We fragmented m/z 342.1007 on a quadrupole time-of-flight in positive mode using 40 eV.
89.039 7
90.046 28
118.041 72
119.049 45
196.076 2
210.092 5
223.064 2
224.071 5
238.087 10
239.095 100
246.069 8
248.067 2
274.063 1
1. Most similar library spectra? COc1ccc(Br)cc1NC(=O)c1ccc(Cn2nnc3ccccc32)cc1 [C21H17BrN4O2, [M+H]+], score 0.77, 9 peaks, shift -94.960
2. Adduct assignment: [M+H]+
3. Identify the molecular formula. C18H16ClN3O2
4. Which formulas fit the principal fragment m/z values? 238.087 C15H12NO2+, 119.049 C8H7O+, 90.046 C7H6+
5. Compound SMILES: COc1ccc(Cl)c(NC(=O)c2ccc(Cn3ccnc3)cc2)c1
